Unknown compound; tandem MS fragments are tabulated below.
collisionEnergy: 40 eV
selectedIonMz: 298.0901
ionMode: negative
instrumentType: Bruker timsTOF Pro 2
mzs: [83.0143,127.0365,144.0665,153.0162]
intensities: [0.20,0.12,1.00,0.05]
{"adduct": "[M-H]-", "neutral_mass": "299.0969", "precursor_ion": "C14H14F2NO4-", "fragments": "144.0665 C6H10NO3-, 127.0365 C7H5F2-, 83.0143 C4H3O2-", "formula": "C14H15F2NO4", "rdbe": "7", "groups": "carboxylic acid, amide, benzene ring, morpholine, aryl fluoride", "smiles": "O=C(O)CC1COCCN1C(=O)Cc1ccc(F)c(F)c1"}
